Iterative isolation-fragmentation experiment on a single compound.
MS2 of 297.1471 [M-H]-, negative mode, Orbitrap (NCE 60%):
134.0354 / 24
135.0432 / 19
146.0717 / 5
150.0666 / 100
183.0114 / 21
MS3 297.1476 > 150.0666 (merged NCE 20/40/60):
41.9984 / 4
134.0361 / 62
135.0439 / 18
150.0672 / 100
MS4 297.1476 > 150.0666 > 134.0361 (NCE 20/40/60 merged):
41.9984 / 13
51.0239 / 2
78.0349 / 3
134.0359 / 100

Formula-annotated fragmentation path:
C15H17N6O- -(C8H9N3)-> C7H8N3O- -(CH4)-> C6H4N3O-
Question: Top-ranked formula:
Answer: C15H18N6O
Question: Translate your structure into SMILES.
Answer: Cc1nn(C)c2ncc(C(=O)Nc3cc(C(C)C)[nH]n3)cc12
